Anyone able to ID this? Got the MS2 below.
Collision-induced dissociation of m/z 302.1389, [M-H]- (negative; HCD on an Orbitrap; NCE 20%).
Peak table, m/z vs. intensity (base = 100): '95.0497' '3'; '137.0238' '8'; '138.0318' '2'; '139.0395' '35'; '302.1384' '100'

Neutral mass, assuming [M-H]-: 302.1389 + 1.0073 = 303.1462 Da.
We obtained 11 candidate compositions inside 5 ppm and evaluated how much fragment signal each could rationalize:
C11H22N5O3P +0.5 ppm, 100%
C10H18FN7O3 +2.2 ppm, 100%
C17H21NO4 -2.9 ppm, 100%
Rather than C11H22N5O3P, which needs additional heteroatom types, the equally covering C17H21NO4 is selected (-2.9 ppm, RDBE 8).
Candidate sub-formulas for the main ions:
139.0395 C7H7O3-, loss of C10H13NO
137.0238 C7H5O3-, loss of C10H15NO
Annotation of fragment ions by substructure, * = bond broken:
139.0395 *C(O)c1cc(O)cc(O)c1
137.0238 *C(O)c1cc(O)cc(O)c1
The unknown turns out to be fenoterol; its formula is C17H21NO4 and its SMILES is CC(Cc1ccc(O)cc1)NCC(O)c1cc(O)cc(O)c1.
Note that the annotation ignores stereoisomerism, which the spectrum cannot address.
